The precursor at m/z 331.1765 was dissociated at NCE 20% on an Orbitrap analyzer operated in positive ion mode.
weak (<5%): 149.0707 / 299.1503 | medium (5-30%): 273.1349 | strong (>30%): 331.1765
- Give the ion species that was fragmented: [M+H]+
- Predicted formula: C17H22N4O3
- Key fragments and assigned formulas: 273.1349 C14H17N4O2+
- SMILES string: COCCOc1cc(CNC(=O)C2CCc3nc[nH]c3C2)ccn1
